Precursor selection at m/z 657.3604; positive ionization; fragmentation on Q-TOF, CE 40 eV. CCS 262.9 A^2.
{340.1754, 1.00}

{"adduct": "[2M+Na]+", "formula": "C16H23N5O2", "fragments": "340.1754 C16H23N5NaO2+"}
